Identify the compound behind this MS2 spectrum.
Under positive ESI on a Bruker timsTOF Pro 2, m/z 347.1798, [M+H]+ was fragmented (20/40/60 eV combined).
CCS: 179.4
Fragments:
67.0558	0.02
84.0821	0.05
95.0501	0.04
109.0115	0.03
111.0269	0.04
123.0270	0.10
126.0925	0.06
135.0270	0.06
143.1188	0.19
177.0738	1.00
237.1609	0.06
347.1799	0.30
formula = C19H26N2O2S
smiles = C(=O)(NC1CCN(C(C)=O)CC1)C1(Sc2ccccc2)CCCC1
